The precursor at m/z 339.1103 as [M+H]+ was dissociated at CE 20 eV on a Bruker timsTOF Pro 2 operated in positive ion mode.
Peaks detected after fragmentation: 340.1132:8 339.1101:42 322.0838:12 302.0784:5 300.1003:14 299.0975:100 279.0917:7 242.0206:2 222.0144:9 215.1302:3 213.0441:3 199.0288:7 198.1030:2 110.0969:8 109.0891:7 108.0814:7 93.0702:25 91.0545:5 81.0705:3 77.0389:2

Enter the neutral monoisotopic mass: 338.1024. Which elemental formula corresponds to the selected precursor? C12H18F3N4O2S+. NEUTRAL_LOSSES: H3N (ammonia) to 322.0838. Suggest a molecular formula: C12H17F3N4O2S. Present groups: primary amine, sulfonamide, pyrazole, trifluoromethyl. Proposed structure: c1(S(=O)(=O)NC2CC(N)C23CCC3)c(C(F)(F)F)cnn1C.
